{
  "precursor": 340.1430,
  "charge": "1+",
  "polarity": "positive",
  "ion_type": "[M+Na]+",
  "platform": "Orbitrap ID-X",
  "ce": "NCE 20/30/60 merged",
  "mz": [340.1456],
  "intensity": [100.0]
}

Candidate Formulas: C17H20FN3O2 (-0.6 ppm), C9H22ClF2N7O (-1.5 ppm), C18H24NO2P (-2.2 ppm); 15 CHNOPSFCl formulas within 5 ppm
Formula: C17H20FN3O2
Precursor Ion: C17H20FN3NaO2+
Rdbe: 9
